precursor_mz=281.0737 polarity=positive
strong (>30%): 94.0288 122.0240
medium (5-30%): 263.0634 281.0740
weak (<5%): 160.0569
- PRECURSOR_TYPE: [M+H]+
- Formulas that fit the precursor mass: C5H12ClF3N6O2 (+0.7 ppm), C8H13F5N2OS (-1.6 ppm), C13H10F2N2O3 (+1.7 ppm), C11H10ClFN6 (+8.8 ppm), C6H15F3N4OS2 (+8.9 ppm); 44 CHNOPSFCl formulas within 10 ppm
- Molecular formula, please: C13H10F2N2O3
- Formula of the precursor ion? C13H11F2N2O3+
- Which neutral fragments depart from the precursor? H2O (water) to 263.0634
- Which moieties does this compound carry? amide, methoxy, benzene ring, pyridine, aryl fluoride
- Write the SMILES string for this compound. COc1cc(F)c(NC(=O)c2ncccc2O)cc1F
- MS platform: Bruker timsTOF Pro 2
- Energy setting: 20 eV
- CCS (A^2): 160.2
